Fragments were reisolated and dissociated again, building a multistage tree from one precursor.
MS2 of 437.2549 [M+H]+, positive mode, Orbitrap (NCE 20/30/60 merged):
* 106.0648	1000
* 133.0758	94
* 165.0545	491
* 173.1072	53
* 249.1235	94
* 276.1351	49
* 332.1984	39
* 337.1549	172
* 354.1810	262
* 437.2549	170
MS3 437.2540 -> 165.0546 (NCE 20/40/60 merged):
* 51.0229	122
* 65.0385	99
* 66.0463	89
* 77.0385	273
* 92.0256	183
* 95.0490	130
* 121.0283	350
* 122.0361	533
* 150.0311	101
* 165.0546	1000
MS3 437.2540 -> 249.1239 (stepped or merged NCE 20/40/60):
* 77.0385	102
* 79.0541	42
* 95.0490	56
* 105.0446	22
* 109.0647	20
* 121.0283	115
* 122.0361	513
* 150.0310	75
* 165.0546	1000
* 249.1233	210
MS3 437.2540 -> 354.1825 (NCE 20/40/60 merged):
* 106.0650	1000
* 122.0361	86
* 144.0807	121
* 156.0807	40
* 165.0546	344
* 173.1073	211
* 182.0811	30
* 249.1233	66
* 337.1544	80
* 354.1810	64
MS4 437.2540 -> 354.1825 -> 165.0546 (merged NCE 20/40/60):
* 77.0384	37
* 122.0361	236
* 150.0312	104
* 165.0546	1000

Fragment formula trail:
C25H33N4O3+ -(C16H24N4)-> C9H9O3+
C25H33N4O3+ -(C12H16N2)-> C13H17N2O3+
Which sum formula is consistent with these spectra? C25H32N4O3. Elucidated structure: COc1cccc(C(=O)N2CCC3(C2)NCc2ccccc2N=C3NC(C)(C)C)c1OC.
